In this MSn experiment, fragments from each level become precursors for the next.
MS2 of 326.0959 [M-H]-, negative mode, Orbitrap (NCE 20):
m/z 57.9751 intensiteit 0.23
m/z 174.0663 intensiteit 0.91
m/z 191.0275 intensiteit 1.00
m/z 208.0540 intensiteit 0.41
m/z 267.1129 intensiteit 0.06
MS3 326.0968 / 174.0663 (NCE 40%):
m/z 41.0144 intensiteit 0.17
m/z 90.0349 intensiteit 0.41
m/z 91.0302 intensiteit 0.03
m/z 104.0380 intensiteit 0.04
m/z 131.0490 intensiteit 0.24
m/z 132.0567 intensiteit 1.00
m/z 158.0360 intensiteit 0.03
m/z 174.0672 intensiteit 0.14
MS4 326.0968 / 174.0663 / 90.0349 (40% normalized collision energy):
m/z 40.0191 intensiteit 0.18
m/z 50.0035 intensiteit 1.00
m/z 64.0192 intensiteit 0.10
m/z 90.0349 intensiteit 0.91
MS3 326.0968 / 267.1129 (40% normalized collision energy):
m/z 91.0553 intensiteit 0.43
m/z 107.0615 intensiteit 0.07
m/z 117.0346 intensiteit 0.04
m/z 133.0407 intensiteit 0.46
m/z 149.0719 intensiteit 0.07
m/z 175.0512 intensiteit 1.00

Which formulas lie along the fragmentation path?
C17H16N3O2S-, minus CHNS gives C16H15N2O2-
Question: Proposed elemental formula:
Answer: C17H17N3O2S
Question: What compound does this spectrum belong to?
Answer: N-[3-({[(phenylacetyl)amino]carbothioyl}amino)phenyl]acetamide
Question: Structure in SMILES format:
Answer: CC(=O)Nc1cccc(NC(=S)NC(=O)Cc2ccccc2)c1
